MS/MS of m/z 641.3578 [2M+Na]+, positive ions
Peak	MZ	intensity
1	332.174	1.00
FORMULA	C19H23N3O
RDBE	10
INSTRUMENT	Bruker timsTOF Pro 2
COLLISION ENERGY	40 eV
CCS	264.9
